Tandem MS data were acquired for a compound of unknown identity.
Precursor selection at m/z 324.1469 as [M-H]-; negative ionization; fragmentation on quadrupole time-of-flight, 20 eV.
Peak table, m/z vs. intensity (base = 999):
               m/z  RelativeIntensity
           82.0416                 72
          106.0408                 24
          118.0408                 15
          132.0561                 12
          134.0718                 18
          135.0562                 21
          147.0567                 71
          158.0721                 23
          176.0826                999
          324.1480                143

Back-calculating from [M-H]-, 324.1469 + 1.0073 yields a neutral mass of 325.1542 Da.
30 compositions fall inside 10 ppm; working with C17H19N5O2 (+0.9 ppm; RDBE 11).
Fragments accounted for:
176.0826 C9H10N3O-, loss of C8H8N2O
147.0567 C8H7N2O-, loss of C9H11N3O
82.0416 C3H4N3-, loss of C14H14N2O2
Final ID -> Cc1ccc(Cn2nccc2NC(=O)NC(C)c2ccncc2)o1 | C17H19N5O2
